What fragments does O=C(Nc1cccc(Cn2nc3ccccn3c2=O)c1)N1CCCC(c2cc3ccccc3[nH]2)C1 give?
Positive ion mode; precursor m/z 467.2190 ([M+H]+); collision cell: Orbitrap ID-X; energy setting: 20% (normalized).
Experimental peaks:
Dominant [> 30 %]: 227.1177 | Intermediate [5–30 %]: 184.1114 201.1385 241.1082 | Minor [≤ 5 %]: 84.0808 267.0875 467.2160
